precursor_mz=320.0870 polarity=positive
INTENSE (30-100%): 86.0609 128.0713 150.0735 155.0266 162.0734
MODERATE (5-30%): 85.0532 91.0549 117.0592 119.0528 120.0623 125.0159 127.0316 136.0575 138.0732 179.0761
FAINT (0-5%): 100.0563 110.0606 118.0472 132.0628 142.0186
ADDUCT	[M+H]+
FORMULA	C14H16ClF2NO3
RDBE	6
SMILES	c1cc(OCC(=O)N2CCC(O)(C(F)F)C2)c(C)cc1Cl
INSTRUMENT	Bruker timsTOF Pro 2
COLLISION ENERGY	40 eV
CCS	174.1
